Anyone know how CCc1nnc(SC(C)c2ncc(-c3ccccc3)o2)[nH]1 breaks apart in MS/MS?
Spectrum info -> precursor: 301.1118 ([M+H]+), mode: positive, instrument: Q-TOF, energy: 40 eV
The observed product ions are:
[91.0547;9 105.0335;5 115.0546;15 117.0704;100 127.0549;3 130.0437;43 144.0812;4 172.0762;92]
CCS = 173.3
